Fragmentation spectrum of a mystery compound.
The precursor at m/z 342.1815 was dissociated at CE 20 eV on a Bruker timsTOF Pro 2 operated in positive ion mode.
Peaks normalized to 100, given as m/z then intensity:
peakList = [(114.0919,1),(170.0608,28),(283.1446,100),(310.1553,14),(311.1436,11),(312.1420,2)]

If [M+H]+ is correct, the neutral compound is 342.1815 - 1.0073 = 341.1742 Da.
Tolerance 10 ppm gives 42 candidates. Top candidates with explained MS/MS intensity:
C10H25FN7O3P +0.5 ppm, 99%
C19H23N3O3 +0.8 ppm, 99%
C12H23N9OS -1.2 ppm, 81%
C9H21F2N9O3 +2.0 ppm, 99%
C15H19N9O +8.7 ppm, 93%
Coverage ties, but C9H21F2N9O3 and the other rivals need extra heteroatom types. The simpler C19H23N3O3 is right (+0.8 ppm; RDBE 10).
Peak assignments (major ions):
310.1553 C18H20N3O2+, loss of methanol (CH4O)
283.1446 C17H19N2O2+, loss of C2H5NO
170.0608 C11H8NO+, loss of C8H16N2O2
Structural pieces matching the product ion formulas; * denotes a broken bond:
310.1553 *CC1(C(=O)NC)CCCN1C(=O)c1ccc(C2(C#N)CC2)cc1
283.1446 *C1(COC)CCCN1C(=O)c1ccc(C2(C#N)CC2)cc1
170.0608 *C(=O)c1ccc(C2(C#N)CC2)cc1
The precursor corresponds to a C19H23N3O3 species with structure CNC(=O)C1(COC)CCCN1C(=O)c1ccc(C2(C#N)CC2)cc1.
